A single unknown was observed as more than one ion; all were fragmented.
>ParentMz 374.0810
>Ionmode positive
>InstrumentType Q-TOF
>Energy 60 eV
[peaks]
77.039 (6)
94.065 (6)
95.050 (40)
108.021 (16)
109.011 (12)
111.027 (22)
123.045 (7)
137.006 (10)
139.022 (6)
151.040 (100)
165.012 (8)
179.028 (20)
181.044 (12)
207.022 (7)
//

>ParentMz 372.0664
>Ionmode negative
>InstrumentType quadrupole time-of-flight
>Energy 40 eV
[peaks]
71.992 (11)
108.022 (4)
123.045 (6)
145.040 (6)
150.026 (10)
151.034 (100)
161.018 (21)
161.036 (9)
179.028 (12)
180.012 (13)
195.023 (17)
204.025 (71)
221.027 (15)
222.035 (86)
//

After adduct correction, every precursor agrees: 373.0737 from 374.0810 as [M+H]+; 373.0737 from 372.0664 as [M-H]-.
FORMULA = C17H15N3O5S
FRAGMENTS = from the [M+H]+ precursor, 181.044 C8H9N2OS+; 179.028 C8H7N2OS+; 165.012 C7H5N2OS+; 151.040 C8H7O3+; 95.050 C6H7O+
SMILES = COc1ccc(C(=O)Nc2nc(-c3cc(C(N)=O)oc3C)cs2)c(O)c1
